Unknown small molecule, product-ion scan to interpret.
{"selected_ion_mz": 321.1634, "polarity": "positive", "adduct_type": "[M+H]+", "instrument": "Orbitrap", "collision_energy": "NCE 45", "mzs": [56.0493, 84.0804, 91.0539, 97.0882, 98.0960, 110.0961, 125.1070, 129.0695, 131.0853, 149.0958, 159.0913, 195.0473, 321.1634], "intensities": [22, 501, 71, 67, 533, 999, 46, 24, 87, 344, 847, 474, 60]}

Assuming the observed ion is [M+H]+, M is 321.1634 - 1.0073 = 320.1561 Da.
17 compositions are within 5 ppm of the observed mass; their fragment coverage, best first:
C17H24N2O2S +0.9 ppm, 100%
C15H18F2N6 +0.1 ppm, 91%
C10H24N8S2 -1.3 ppm, 68%
C12H19F3N6O -3.5 ppm, 66%
C14H22F2N2O4 +4.2 ppm, 64%
Fragment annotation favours C17H24N2O2S, with a +0.9 ppm error and RDBE of 7.
Here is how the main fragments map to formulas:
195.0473 C10H11O2S+, loss of C7H14N2
131.0853 C10H11+, loss of C7H14N2O2S
110.0961 C7H12N+, loss of C10H13NO2S
98.0960 C6H12N+, loss of C11H13NO2S
84.0804 C5H10N+, loss of C12H15NO2S
Fragmentation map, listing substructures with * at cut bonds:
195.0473 *S(=O)(=O)c1ccc2c(c1)CCCC2
131.0853 *c1ccc2c(c1)CCCC2
110.0961 *CC(C*)N1CCCC1
84.0804 *C(*)N1CCCC1
Match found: C17H24N2O2S / O=S(=O)(c1ccc2c(c1)CCCC2)N1CC(N2CCCC2)C1
